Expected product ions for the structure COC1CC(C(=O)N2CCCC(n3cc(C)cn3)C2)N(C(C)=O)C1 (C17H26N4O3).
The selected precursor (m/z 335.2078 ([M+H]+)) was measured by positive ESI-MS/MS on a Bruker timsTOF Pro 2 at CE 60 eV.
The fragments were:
strong (over 30%) | 100.0766 [C5H10NO+]
medium (5 to 30%) | 68.0511 [C4H6N+] 84.0818 [C5H10N+]
CCS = 177.5
